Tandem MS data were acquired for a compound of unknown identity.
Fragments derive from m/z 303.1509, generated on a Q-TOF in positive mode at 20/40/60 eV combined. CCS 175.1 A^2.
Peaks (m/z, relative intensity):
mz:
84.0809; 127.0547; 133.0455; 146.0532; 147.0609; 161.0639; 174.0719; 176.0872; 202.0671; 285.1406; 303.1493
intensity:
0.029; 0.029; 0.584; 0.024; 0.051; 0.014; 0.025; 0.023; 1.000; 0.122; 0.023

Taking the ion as [M+H]+, the neutral mass is 303.1509 - 1.0073 = 302.1436 Da.
Taking C17H19FN2O2 from the 31 candidates at 10 ppm (+1.9 ppm error, RDBE 9).
Assign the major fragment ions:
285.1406 C17H18FN2O+, loss of water (H2O)
202.0671 C12H9FNO+, loss of C5H11NO
The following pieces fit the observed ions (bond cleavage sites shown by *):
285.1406 *CC1(CNC(=O)c2ccc(-c3ccc(F)cc3)n2C)CC1
202.0671 *C(=O)c1ccc(-c2ccc(F)cc2)n1C
In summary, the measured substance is Cn1c(C(=O)NCC2(CO)CC2)ccc1-c1ccc(F)cc1, of composition C17H19FN2O2.
